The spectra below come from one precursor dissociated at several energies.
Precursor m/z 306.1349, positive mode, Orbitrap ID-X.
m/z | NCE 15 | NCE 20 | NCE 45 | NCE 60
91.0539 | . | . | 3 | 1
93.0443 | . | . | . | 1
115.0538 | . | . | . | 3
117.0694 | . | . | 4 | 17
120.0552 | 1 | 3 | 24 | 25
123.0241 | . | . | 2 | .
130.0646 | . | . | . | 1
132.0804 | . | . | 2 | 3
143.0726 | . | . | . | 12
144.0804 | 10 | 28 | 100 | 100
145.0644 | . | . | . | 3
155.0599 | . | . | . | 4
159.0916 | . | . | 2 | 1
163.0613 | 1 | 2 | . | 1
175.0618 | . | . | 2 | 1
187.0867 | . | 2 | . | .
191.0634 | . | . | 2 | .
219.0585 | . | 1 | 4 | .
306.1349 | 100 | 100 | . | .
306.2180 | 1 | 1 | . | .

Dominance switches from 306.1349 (C17H16N5O+) to 144.0804 (C10H10N+) across the collision energy range.
Name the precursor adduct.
[M+H]+
Which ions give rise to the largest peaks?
144.0804 C10H10N+; 143.0726 C10H9N+; 120.0552 C6H6N3+
Which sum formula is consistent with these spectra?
C17H15N5O
What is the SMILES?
O=C(NCCc1c[nH]c2ccccc12)c1ccc2nccn2n1
